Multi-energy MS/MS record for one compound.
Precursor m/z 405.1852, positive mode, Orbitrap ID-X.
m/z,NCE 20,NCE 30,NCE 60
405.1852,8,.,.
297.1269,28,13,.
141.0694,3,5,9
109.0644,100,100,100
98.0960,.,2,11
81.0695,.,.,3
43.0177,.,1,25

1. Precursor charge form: [M+H]+
2. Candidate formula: C21H28N2O4S
3. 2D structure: CC(=O)c1cccc(S(=O)(=O)NCC2CCN(Cc3cc(C)oc3C)CC2)c1
